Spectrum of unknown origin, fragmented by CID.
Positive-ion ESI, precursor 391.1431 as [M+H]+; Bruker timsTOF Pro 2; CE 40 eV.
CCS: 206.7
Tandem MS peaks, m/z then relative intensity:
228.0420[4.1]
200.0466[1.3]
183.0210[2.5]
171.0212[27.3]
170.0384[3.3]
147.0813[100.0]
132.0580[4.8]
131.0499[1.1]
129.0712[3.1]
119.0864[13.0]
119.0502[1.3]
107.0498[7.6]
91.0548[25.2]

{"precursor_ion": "C20H24ClN2O4+", "fragments": "171.0212 C8H8ClO2+, 147.0813 C10H11O+, 119.0864 C9H11+, 107.0498 C7H7O+, 91.0548 C7H7+", "formula": "C20H23ClN2O4", "rdbe": "10", "groups": "amide, methoxy, secondary amine, benzene ring, aryl chloride", "smiles": "COc1cc(CNC2CCCOc3ccccc32)cc(Cl)c1OCC(N)=O"}
